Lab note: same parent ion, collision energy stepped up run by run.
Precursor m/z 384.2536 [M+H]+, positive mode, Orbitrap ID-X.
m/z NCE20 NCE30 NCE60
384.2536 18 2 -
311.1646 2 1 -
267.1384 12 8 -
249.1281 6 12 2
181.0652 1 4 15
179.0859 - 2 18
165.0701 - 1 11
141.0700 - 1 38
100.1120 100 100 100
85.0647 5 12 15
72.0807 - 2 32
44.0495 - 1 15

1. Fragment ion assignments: 267.1384 C18H19O2+, 249.1281 C18H17O+, 181.0652 C13H9O+, 179.0859 C14H11+, 165.0701 C13H9+, 141.0700 C11H9+, 100.1120 C6H14N+, 85.0647 C5H9O+
2. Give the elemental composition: C24H33NO3
3. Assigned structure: CCN(CC)CCOC(=O)C(Cc1cccc2ccccc12)CC1CCCO1
4. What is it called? nafronyl
